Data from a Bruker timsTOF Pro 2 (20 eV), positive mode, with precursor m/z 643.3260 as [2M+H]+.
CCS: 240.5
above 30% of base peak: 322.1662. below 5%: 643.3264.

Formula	C18H19N5O
Fragments	322.1662 C18H20N5O+
